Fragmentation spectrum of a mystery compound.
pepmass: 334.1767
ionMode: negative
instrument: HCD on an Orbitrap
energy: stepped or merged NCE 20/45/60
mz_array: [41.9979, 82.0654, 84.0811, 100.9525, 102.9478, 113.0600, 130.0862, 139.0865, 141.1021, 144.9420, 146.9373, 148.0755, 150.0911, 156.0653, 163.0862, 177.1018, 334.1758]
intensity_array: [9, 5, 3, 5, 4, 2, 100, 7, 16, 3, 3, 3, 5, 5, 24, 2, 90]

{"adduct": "[M-H]-", "neutral_mass": "335.1845", "precursor_ion": "C17H24N3O4-", "fragments": "163.0862 C9H11N2O-; 156.0653 C7H10NO3-; 130.0862 C6H12NO2-; 82.0654 C5H8N-; 41.9979 CNO-", "diagnostic_ions": "41.9979 = cyanate", "formula": "C17H25N3O4", "rdbe": "7", "groups": "carboxylic acid, amide", "smiles": "CC(C)CC(NC(=O)Cn1nc2c(cc1=O)CCCCC2)C(=O)O", "name": "4-Methyl-2-(2-(3-oxo-2H,3H,5H,6H,7H,8H,9H-cyclohepta(C)pyridazin-2-YL)acetamido)pentanoic acid"}
